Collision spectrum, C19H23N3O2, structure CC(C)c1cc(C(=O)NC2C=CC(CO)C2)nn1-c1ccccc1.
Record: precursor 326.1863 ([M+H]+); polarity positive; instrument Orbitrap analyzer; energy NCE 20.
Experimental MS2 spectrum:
79.0539(83) (C6H7+)
213.1026(38) (C13H13N2O+)
230.1286(1000) (C13H16N3O+)
231.1127(548) (C13H15N2O2+)
